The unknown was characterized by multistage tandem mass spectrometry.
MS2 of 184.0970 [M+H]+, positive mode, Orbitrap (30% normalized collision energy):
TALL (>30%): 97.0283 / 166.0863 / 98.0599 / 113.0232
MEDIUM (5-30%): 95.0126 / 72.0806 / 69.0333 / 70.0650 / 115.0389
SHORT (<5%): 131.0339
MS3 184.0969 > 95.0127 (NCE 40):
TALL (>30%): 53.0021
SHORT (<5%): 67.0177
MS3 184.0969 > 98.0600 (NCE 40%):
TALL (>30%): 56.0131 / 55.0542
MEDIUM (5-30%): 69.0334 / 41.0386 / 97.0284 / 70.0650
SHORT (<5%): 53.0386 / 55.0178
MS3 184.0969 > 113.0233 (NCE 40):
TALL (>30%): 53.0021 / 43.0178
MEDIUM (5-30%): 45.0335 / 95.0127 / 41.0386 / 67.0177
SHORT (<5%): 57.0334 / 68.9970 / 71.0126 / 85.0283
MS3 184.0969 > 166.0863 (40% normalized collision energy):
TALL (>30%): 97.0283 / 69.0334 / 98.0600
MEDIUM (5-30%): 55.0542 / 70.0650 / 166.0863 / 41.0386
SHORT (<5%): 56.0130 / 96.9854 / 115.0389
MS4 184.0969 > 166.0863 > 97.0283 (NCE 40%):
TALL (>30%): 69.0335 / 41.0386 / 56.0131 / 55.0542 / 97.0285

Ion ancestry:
C9H14NO3+ -(C4H11NO)-> C5H3O2+
C9H14NO3+ -(C4H6O2)-> C5H8NO+
C9H14NO3+ -(C4H9N)-> C5H5O3+
C9H14NO3+ -(H2O)-> C9H12NO2+ -(C4H7N)-> C5H5O2+
{"formula": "C9H13NO3", "name": "1-(pyrrolidine-1-carbonyl)cyclopropane-1-carboxylic acid", "smiles": "O=C(O)C1(C(=O)N2CCCC2)CC1"}
